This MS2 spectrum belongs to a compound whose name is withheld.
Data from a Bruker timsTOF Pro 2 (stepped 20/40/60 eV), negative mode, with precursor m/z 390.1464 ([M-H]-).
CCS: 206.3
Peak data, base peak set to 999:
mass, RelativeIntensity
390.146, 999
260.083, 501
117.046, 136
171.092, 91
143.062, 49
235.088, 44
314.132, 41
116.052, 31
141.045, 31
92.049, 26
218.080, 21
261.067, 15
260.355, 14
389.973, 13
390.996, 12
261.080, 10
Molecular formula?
C22H21N3O4
Write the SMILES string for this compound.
COc1ccccc1-c1nn(-c2ccccc2)cc1C(=O)N1CCC(C(=O)O)C1
Q: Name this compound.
1-[3-(2-methoxyphenyl)-1-phenyl-1H-pyrazole-4-carbonyl]pyrrolidine-3-carboxylic acid
